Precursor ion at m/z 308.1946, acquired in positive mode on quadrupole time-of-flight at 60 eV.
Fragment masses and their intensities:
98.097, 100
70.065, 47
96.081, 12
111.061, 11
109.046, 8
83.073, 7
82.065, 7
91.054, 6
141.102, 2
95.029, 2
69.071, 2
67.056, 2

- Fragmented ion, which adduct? [M+H]+
- Formula: C14H24F3N3O
- Structure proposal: CN1CCC(NC(=O)NC(C2CCCC2)C(F)(F)F)CC1
- Identity: 3-(1-cyclopentyl-2,2,2-trifluoroethyl)-1-(1-methylpiperidin-4-yl)urea
